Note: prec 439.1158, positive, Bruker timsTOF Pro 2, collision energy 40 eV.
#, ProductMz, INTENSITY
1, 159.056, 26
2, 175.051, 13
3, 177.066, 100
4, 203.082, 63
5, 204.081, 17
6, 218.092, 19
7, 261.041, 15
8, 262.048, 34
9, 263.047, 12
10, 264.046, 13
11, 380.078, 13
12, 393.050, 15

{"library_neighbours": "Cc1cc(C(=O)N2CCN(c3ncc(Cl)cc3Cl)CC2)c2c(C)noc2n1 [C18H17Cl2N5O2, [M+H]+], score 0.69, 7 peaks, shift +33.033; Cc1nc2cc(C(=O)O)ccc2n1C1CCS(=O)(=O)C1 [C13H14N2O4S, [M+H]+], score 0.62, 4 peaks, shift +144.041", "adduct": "[M+H]+", "candidate_formulas": "C20H18ClF3N4O2 (+3.4 ppm), C21H11FN10O (-3.7 ppm), C17H27O9PS (-6.4 ppm), C15H21F3N6O2S2 (-7.8 ppm); 297 CHNOPSFCl formulas within 10 ppm", "formula": "C20H18ClF3N4O2", "smiles": "Cc1cc(C(=O)N2CCN(c3ccc(C(F)(F)F)cc3Cl)CC2)c2c(C)noc2n1"}
